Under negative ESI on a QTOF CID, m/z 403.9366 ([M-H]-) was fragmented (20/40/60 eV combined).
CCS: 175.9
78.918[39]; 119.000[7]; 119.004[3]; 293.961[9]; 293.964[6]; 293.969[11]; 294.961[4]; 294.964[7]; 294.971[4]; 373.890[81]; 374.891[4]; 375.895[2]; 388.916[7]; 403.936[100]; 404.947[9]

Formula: C14H13BrClNO4S
Fragments: 388.916 C13H9BrClNO4S-; 373.890 C12H6BrClNO4S-; 293.961 C12H9BrNOS-; 78.918 Br-
Diagnostic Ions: 78.918 = bromide
Smiles: COc1cc(NS(=O)(=O)c2ccccc2Br)c(OC)cc1Cl
